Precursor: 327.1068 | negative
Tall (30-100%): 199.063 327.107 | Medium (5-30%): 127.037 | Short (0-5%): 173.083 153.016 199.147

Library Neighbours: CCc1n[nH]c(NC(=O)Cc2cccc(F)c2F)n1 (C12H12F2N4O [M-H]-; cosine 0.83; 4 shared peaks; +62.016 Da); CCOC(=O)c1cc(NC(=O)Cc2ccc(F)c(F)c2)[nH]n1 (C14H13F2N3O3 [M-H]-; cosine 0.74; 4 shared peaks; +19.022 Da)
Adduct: [M-H]-
Formula: C17H14F2N4O
Fragments: 199.063 C10H7N4O-, 173.083 C9H9N4-, 127.037 C7H5F2-
Smiles: Cc1n[nH]c(-c2ccc(NC(=O)Cc3ccc(F)c(F)c3)cc2)n1
Instrument: Bruker timsTOF Pro 2
Collision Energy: 20 eV
Ccs: 182.1
